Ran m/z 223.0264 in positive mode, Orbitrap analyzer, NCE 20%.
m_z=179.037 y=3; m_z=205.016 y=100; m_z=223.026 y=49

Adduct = [M+H]+
Neutral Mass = 222.0196
Candidate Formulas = C8H3FN4O3 (+0.9 ppm), C10H7ClN2O2 (-2.2 ppm), C7H10O6S (-3.1 ppm); 9 CHNOPSFCl formulas within 5 ppm
Formula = C10H7ClN2O2
Rdbe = 8
